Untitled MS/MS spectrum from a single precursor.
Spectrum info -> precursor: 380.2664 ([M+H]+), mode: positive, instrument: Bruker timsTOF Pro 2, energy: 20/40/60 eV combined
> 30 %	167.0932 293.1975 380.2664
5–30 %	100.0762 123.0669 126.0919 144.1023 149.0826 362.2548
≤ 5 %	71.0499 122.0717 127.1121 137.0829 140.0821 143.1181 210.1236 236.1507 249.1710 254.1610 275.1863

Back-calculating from [M+H]+, 380.2664 - 1.0073 yields a neutral mass of 379.2591 Da.
Exam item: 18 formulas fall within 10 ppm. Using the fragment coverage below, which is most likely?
C19H33N5O3 +2.1 ppm, 100%
C17H38N3O4P -2.3 ppm, 96%
C18H38ClN3O3 -2.8 ppm, 91%
Best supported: C19H33N5O3, mass error +2.1 ppm, RDBE 6.
Identify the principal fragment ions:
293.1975 C15H25N4O2+, loss of morpholine (C4H9NO)
167.0932 C7H11N4O+, loss of C12H23NO2
126.0919 C7H12NO+, loss of C12H22N4O2
123.0669 C5H7N4+, loss of C14H27NO3
100.0762 C5H10NO+, loss of C14H24N4O2; methylene-morpholinium
Taken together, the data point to C(C)(C)C1OCCCC1Nc1cc(NCC(O)CN2CCOCC2)ncn1 (C19H33N5O3).
